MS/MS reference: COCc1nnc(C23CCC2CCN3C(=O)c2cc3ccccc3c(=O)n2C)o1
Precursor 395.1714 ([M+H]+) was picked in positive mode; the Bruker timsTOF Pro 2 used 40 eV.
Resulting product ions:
INTENSE, over 30% at m/z 158.061.
MODERATE, 5 to 30% at m/z 131.049,186.056.
FAINT, up to 5% at m/z 89.038,184.077,212.107,281.129,292.120.
